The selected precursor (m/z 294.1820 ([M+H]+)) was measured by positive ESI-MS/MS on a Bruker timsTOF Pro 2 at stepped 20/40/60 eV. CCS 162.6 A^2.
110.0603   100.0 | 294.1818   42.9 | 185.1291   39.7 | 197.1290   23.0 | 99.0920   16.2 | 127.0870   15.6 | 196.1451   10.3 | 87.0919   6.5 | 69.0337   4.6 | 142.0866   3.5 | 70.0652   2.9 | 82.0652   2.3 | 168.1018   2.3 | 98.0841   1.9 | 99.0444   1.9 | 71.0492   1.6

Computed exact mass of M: 293.1739. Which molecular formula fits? C15H23N3O3. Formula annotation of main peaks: 197.1290 C10H17N2O2+; 196.1451 C10H18N3O+; 185.1291 C9H17N2O2+; 127.0870 C6H11N2O+; 110.0603 C6H8NO+; 99.0920 C5H11N2+; 87.0919 C4H11N2+; 69.0337 C4H5O+. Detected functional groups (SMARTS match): amide; tertiary amine; piperazine. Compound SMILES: C1CC(C(=O)N2CCN(Cc3nc(C)c(C)o3)CC2)CO1. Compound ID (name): 1-[(4,5-dimethyl-1,3-oxazol-2-yl)methyl]-4-(oxolane-3-carbonyl)piperazine.
